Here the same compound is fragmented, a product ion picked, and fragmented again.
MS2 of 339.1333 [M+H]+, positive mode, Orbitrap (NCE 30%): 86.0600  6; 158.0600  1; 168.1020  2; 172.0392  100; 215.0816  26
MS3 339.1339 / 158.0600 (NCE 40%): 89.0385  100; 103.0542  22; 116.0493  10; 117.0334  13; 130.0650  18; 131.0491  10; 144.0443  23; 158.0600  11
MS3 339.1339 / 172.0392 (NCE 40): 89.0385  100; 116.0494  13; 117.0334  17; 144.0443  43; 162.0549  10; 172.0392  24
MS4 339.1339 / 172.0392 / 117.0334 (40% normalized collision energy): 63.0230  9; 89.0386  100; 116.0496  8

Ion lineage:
C19H19N2O4+, minus C9H11NO3 gives C10H8NO+
C19H19N2O4+, minus C9H13NO2 gives C10H6NO2+, minus C2HNO gives C8H5O+
1. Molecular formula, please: C19H18N2O4
2. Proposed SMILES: Cc1ccc(C2COCCN2C(=O)c2c[nH]c(=O)c3ccccc23)o1
